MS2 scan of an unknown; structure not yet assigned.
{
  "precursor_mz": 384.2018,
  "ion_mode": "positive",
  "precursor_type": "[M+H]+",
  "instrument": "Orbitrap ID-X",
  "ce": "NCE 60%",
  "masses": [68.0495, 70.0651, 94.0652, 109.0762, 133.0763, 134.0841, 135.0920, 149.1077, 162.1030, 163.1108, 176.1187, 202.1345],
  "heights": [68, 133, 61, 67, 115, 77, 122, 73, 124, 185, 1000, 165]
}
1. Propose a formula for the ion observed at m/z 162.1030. C9H12N3+
2. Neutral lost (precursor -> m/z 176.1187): C8H11F3N2O
3. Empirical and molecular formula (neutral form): C18H24F3N5O
4. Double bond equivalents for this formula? 8
5. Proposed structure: Cc1cc(N2CCN(C3CCN(CC(F)(F)F)C3=O)CC2)nc(C2CC2)n1
